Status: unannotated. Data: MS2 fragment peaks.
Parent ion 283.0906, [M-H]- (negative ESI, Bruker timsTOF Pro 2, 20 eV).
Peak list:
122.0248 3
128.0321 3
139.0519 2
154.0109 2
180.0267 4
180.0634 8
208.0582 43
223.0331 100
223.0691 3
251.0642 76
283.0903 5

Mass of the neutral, [M-H]- basis: 283.0906 + 1.0073 = 284.0979 Da
Even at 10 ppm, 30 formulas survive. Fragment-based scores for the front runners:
C13H14F2N2O3 +2.2 ppm, 100%
C7H15F2N6O2P +5.8 ppm, 99%
C9H21N2O4PS +6.7 ppm, 99%
C8H17FN4O4S +8.5 ppm, 99%
Fragment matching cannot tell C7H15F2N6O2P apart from C13H14F2N2O3; the correct formula is C13H14F2N2O3 (+2.2 ppm, RDBE 7).
MS2 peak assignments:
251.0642 C12H9F2N2O2-, loss of methanol (CH4O)
223.0691 C11H9F2N2O-, loss of C2H4O2
223.0331 C10H5F2N2O2-, loss of C3H8O
208.0582 C11H8F2NO-, loss of C2H5NO2
180.0634 C10H8F2N-, loss of C3H5NO3
180.0267 C9H4F2NO-, loss of C4H9NO2
128.0321 C6H4F2N-, loss of C7H9NO3
Thus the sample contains methyl 2-[(3,4-difluorophenyl)carbamoyl]pyrrolidine-1-carboxylate (C13H14F2N2O3), drawn as C1CCC(C(=O)Nc2ccc(F)c(F)c2)N1C(=O)OC.
